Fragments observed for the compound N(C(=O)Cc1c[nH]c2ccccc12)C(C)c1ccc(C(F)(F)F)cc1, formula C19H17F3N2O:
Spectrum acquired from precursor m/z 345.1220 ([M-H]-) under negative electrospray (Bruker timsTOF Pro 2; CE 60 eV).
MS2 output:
S (30-100%): m/z 128.0515,145.0271 [C7H4F3-]
M (5-30%): m/z 116.0510 [C8H6N-],130.0664 [C9H8N-]
